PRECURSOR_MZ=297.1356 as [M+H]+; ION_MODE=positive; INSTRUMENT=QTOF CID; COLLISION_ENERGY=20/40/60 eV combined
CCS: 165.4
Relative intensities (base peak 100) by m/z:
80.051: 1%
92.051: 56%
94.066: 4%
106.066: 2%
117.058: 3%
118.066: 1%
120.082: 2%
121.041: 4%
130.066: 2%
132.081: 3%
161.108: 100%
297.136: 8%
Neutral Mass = 296.1273
Formula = C16H16N4O2
Fragments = 161.108 C10H13N2+; 121.041 C6H5N2O+; 94.066 C6H8N+; 92.051 C6H6N+
Smiles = c1cncc(CN(Cc2nc(-c3ccoc3)no2)C2CC2)c1
